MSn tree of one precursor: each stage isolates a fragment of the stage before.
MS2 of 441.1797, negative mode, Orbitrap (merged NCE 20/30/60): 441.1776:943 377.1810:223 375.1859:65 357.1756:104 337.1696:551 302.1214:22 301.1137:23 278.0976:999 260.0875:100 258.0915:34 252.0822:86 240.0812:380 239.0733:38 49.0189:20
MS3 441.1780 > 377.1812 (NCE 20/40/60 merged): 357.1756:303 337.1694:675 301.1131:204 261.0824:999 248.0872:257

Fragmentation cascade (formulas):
C25H24F3N2O2- -(CHFO2)-> C24H23F2N2-
Q: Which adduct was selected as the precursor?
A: [M-H]-
Q: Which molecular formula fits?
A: C25H25F3N2O2
Q: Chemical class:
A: Harmala alkaloids
Q: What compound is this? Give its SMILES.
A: CC1Cc2c([nH]c3ccccc23)C(c2c(F)cc(C=CC(=O)O)cc2F)N1CC(C)(C)F
